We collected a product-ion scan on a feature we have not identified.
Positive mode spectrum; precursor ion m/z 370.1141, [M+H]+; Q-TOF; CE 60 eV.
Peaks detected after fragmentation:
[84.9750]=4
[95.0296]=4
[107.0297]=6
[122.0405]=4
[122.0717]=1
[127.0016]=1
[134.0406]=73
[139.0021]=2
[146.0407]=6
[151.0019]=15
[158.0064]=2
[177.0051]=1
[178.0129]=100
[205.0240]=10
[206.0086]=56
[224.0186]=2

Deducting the [M+H]+ adduct from the precursor gives 370.1141 - 1.0073 = 369.1068 Da.
Accurate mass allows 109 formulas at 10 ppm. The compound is C18H16FN5OS (+2.3 ppm, 13 rings plus double bonds).
Fragment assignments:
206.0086 C10H5FNOS+, loss of C8H12N4
205.0240 C10H6FN2S+, loss of C8H11N3O
178.0129 C9H5FNS+, loss of C9H12N4O
95.0296 C6H4F+, loss of C12H13N5OS
Verdict: O=C(c1csc(-c2ccc(F)cc2)n1)N1CCN(c2cnccn2)CC1 (formula C18H16FN5OS).
